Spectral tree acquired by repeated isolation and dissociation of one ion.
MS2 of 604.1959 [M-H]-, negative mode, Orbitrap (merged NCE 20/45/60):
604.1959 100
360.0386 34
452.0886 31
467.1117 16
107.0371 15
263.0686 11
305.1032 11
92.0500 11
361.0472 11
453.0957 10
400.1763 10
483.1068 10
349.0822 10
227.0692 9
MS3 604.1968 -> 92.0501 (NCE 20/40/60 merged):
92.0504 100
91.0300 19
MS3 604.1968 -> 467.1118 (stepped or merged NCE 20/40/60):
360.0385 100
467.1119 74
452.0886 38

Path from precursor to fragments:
C32H26F4N5O3- -(C26H20F4N4O3)-> C6H6N-
FORMULA: C32H27F4N5O3
SMILES: CCOc1ccc(-n2c(C(C)N(Cc3cccnc3)C(=O)Cc3ccc(F)c(C(F)(F)F)c3)nc3ncccc3c2=O)cc1
